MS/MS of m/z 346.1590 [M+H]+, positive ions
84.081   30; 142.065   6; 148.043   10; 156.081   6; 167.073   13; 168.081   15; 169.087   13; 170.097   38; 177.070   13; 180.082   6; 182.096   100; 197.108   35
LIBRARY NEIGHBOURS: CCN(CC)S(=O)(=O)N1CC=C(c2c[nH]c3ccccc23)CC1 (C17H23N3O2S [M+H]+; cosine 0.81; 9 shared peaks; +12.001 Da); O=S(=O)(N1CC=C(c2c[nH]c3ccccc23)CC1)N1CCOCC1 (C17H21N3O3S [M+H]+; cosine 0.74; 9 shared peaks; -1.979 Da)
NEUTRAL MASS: 345.1511
FORMULA: C18H23N3O2S
FRAGMENTS: 197.108 C13H13N2+; 182.096 C13H12N+; 170.097 C12H12N+; 168.081 C12H10N+; 84.081 C5H10N+
SMILES: N1(S(=O)(=O)N2CC=C(c3c[nH]c4ccccc34)CC2)CCCCC1
INSTRUMENT: Bruker timsTOF Pro 2
COLLISION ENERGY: 40 eV
CCS: 177.2
